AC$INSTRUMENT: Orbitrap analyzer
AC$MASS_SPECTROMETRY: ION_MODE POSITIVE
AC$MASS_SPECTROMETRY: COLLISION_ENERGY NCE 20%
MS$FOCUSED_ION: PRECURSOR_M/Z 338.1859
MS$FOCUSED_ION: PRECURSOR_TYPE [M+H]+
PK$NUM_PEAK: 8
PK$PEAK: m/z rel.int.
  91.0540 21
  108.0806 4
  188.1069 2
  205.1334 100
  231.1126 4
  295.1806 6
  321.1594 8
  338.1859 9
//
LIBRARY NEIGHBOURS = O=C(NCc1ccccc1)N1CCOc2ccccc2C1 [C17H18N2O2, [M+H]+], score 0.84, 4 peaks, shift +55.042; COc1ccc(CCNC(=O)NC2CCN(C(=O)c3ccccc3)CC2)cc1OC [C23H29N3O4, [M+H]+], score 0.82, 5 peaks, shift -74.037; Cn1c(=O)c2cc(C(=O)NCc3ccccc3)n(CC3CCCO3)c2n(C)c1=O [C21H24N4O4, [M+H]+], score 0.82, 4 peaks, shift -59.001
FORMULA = C20H23N3O2
NEUTRAL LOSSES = H3N (ammonia) to 321.1594, CHNO (isocyanic acid) to 295.1806
SMILES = Cc1ccc(N2CC(CNC(=O)NCc3ccccc3)CC2=O)cc1
